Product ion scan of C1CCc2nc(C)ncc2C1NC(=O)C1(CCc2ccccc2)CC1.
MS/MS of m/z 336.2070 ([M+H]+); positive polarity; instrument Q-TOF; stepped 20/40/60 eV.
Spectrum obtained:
(336.208 1.00) C21H26N3O+ | (190.123 0.02) C12H16NO+ | (173.097 0.03) C12H13O+ | (147.093 0.88) C9H11N2+
(145.102 0.04) C11H13+ | (145.077 0.16) C9H9N2+ | (118.067 0.02) C8H8N+ | (117.071 0.02) C9H9+
(106.066 0.09) C7H8N+ | (91.055 0.05) C7H7+ | (79.055 0.07) C6H7+ | (77.039 0.04) C6H5+
